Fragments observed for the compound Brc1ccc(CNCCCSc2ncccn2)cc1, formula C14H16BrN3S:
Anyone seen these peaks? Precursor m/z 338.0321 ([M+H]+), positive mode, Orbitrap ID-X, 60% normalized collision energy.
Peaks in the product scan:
90.0463, 7 C7H6+ | 113.0166, 2 C4H5N2S+ | 125.0166, 6 C5H5N2S+ | 153.0479, 10 C7H9N2S+ | 168.9646, 100 C7H6Br+
